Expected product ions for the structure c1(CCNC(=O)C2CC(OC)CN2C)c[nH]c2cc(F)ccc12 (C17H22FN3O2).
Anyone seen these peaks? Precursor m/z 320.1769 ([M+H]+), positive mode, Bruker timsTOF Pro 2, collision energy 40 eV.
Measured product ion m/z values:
+++ [above 30% of base peak] at m/z 82.0654 [C5H8N+] 114.0918 [C6H12NO+].
++ [5-30%] at m/z 162.0717 [C10H9FN+].
